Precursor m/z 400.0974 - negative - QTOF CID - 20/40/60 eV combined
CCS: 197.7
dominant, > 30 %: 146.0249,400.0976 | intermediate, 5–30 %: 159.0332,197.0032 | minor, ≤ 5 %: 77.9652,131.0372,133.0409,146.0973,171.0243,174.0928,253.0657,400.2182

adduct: [M-H]-
precursor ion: C19H18N3O5S-
fragments: 197.0032 C7H5N2O3S-, 146.0249 C8H4NO2-
formula: C19H19N3O5S
rdbe: 12
groups: amide; imide; sulfonamide; benzene ring
smiles: CC(C)C(C(=O)Nc1ccc(S(N)(=O)=O)cc1)N1C(=O)c2ccccc2C1=O
